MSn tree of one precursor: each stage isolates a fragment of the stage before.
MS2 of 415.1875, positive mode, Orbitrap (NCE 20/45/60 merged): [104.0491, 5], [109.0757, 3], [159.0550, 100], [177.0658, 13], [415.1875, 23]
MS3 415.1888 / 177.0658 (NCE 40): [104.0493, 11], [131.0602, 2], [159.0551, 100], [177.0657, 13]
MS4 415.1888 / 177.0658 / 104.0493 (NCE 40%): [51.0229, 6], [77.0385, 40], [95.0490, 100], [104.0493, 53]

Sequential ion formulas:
C23H23N6O2+, minus C14H14N4 gives C9H9N2O2+, minus C2H3NO2 gives C7H6N+
Q: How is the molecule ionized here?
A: [M+H]+
Q: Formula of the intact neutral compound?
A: C23H22N6O2
Q: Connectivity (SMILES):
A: Cc1cc(NC(=O)c2nn(C)c3ccccc23)ccc1NC(=O)c1cnc2n1CCC2
